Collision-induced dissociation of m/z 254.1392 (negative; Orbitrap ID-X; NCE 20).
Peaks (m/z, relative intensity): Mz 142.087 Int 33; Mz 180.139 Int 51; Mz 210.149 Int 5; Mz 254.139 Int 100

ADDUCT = [M-H]-
FORMULA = C13H21NO4
SMILES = CC1CCCN(C(=O)C2CCCOC2)C1C(=O)O
